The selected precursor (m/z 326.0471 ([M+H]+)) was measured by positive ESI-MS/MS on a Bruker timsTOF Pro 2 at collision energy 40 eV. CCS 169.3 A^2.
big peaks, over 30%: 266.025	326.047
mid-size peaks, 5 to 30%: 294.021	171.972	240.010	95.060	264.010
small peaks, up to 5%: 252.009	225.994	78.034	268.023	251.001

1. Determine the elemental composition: C14H13Cl2N3O2
2. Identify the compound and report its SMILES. COC(=O)C1CCc2nnc(-c3cc(Cl)ccc3Cl)n2C1
